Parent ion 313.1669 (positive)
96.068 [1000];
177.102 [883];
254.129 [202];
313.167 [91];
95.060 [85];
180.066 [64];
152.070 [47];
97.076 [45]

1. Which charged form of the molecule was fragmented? [M+H]+
2. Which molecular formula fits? C17H20N4O2
3. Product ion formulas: 254.129 C15H16N3O+; 177.102 C10H13N2O+; 97.076 C5H9N2+; 96.068 C5H8N2+; 95.060 C5H7N2+
4. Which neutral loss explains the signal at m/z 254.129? C2H5NO
5. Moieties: amide, benzene ring, indole, imidazole
6. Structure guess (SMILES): CC(=O)Nc1c(OCc2cncn2C)n(C)c2c(C)cccc12
7. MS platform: Orbitrap ID-X
8. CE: NCE 30%
